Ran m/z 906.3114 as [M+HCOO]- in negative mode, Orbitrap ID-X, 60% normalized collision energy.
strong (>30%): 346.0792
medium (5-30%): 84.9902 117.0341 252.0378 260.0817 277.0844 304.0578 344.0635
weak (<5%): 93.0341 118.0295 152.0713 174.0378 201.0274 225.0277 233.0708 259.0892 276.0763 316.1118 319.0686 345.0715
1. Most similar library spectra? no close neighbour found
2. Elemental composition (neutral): C43H46F3N7O7S
3. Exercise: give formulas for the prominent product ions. 84.9902 CF3O-
4. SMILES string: Cc1ncsc1-c1ccc(CNC(=O)C2CC(O)CN2C(=O)C(NC(=O)COCCOc2ccc(-c3cc(Nc4ccc(OC(F)(F)F)cc4)ncn3)cc2)C(C)(C)C)cc1
